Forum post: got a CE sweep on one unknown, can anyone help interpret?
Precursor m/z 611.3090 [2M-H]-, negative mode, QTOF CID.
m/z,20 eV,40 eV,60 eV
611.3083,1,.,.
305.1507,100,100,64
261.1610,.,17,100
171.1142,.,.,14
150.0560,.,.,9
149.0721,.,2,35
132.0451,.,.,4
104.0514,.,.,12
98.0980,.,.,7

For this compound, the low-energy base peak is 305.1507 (C16H21N2O4-) and the high-energy base peak is 261.1610 (C15H21N2O2-).
1. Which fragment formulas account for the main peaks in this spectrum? 305.1507 C16H21N2O4-, 261.1610 C15H21N2O2-, 171.1142 C8H15N2O2-, 149.0721 C8H9N2O-, 104.0514 C7H6N-
2. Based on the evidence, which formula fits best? C16H22N2O4
3. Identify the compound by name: 4-({[(2-ethyloxan-4-yl)carbamoyl]amino}methyl)benzoic acid
4. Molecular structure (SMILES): CCC1CC(NC(=O)NCc2ccc(C(=O)O)cc2)CCO1
